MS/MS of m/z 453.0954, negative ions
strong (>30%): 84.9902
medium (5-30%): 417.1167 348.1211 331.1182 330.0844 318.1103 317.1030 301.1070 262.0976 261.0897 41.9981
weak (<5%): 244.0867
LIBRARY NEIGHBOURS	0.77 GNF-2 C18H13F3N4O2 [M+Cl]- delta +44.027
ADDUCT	[M+Cl]-
FORMULA	C20H17F3N4O3
FRAGMENTS	417.1167 C20H16F3N4O3-, 331.1182 C17H14F3N4-, 262.0976 C16H12N3O-, 84.9902 CF3O-, 41.9981 CNO-
NEUTRAL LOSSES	ClH (hydrogen chloride) to 417.1167
DIAGNOSTIC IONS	41.9981 = cyanate
CLASS	Organoheterocyclic compounds > Diazines > Pyrimidines and pyrimidine derivatives
SMILES	O=C(NCCO)c1cccc(-c2cc(Nc3ccc(OC(F)(F)F)cc3)ncn2)c1
NAME	GNF-5
INSTRUMENT	Orbitrap ID-X
COLLISION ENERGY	NCE 60
